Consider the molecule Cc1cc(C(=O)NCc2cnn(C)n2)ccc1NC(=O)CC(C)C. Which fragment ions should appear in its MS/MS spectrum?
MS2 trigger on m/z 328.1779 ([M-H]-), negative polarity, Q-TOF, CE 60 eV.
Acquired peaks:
Abundant (over 30%): 106.0662 [C7H8N-] 131.0609 [C8H7N2-] 132.0450 [C8H6NO-] 189.1153 [C10H13N4-]. Less abundant (5 to 30%): 105.0584 [C7H7N-] 173.0719 [C10H9N2O-] 146.0613 [C9H8NO-] 245.1285 [C14H17N2O2-] 148.0643 161.0721 [C9H9N2O-] 171.1055 [C12H13N-] 107.0500.
CCS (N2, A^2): 194.9
